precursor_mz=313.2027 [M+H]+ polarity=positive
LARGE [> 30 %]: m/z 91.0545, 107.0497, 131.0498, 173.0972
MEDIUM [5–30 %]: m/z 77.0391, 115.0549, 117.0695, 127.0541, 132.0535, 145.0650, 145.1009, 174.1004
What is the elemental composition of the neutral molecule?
C18H24N4O
Annotate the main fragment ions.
173.0972 C12H13O+, 145.1009 C11H13+, 145.0650 C10H9O+, 131.0498 C9H7O+, 127.0541 C10H7+, 107.0497 C7H7O+, 91.0545 C7H7+, 77.0391 C6H5+
What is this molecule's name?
N-[4-(1H-1,2,4-triazol-1-yl)butan-2-yl]-3,4-dihydrospiro[1-benzopyran-2,1'-cyclobutan]-4-amine
Resolved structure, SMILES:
CC(CCn1cncn1)NC1CC2(CCC2)Oc2ccccc21
Instrument:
Bruker timsTOF Pro 2
Energy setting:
20/40/60 eV combined
CCS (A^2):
172.4
